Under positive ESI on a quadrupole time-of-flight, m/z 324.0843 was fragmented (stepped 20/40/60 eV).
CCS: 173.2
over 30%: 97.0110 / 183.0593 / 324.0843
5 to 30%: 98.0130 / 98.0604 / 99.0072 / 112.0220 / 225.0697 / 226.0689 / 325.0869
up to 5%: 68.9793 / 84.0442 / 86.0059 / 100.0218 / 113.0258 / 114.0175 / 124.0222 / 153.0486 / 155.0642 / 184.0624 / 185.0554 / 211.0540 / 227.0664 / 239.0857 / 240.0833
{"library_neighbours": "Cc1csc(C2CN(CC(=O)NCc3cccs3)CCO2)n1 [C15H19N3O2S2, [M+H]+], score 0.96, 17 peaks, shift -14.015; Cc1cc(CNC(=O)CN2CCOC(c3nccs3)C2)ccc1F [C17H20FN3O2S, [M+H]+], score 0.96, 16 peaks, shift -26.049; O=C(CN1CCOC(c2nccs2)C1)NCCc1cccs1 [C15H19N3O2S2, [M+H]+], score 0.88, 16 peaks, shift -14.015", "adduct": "[M+H]+", "formula": "C14H17N3O2S2", "precursor_ion": "C14H18N3O2S2+", "smiles": "O=C(CN1CCOC(c2nccs2)C1)NCc1cccs1"}
